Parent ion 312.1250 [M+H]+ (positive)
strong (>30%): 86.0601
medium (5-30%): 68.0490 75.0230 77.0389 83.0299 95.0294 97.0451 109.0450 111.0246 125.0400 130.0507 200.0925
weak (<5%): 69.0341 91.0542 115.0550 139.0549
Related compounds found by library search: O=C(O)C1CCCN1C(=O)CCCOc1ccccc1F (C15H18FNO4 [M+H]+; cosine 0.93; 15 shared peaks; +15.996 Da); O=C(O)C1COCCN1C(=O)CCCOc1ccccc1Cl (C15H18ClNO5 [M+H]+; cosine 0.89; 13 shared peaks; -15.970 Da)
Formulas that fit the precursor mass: C15H18FNO5 (+2.6 ppm), C12H23Cl2N3O2 (+3.2 ppm), C13H23F2NOS2 (-3.8 ppm); 37 CHNOPSFCl formulas within 10 ppm
What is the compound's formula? C15H18FNO5
Major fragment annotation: 125.0400 C7H6FO+, 95.0294 C6H4F+, 86.0601 C4H8NO+
Predicted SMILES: O=C(O)C1COCCN1C(=O)CCCOc1ccccc1F
Instrument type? Bruker timsTOF Pro 2
Which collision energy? 60 eV
CCS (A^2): 169.2
